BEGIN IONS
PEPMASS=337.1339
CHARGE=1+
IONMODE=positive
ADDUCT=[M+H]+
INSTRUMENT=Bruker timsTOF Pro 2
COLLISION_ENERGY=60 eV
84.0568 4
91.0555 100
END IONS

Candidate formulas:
C15H20N4O3S (+3.0 ppm), C13H22F2N4S2 (+3.7 ppm), C12H24ClF3N2OS (+4.8 ppm), C17H18F2N2O3 (-5.7 ppm), C9H23Cl2FN6O2 (+6.7 ppm); 63 CHNOPSFCl formulas within 10 ppm
Neutral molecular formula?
C15H20N4O3S
Annotate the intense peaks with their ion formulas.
91.0555 C7H7+; 84.0568 C3H6N3+
Deduced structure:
COC1CC(c2nncn2C)N(S(=O)(=O)c2ccc(C)cc2)C1
